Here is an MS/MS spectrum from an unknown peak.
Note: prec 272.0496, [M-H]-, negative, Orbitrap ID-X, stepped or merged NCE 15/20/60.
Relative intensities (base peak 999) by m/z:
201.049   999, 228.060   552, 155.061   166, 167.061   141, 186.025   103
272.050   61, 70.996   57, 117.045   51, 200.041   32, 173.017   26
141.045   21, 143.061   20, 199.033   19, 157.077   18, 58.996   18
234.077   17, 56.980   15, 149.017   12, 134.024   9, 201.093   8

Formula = C13H11N3O2S
Smiles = Cc1ncsc1-c1nc2ccccc2n1CC(=O)O
